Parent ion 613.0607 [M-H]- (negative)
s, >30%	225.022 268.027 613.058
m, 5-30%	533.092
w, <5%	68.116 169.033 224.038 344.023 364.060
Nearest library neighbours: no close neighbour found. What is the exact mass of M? 614.0681. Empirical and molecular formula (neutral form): C29H24Cl2N2O7S. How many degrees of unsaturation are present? 18. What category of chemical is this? Carboxylic acids and derivatives / Amino acids, peptides, and analogues. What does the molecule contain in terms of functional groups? carboxylic acid; amide; sulfone; benzene ring; furan; aryl chloride. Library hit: Lifitegrast. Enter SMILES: CS(=O)(=O)c1cccc(CC(NC(=O)c2c(Cl)cc3c(c2Cl)CCN(C(=O)c2ccc4ccoc4c2)C3)C(=O)O)c1. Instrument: Orbitrap ID-X. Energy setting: 20% (normalized).
